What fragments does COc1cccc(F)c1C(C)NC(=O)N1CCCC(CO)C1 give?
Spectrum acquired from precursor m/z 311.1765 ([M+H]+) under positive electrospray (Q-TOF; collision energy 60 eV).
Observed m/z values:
103.055 100%
77.040 48%
138.049 31%
153.072 23%
109.046 12%
98.098 11%
101.040 10%
116.108 8%
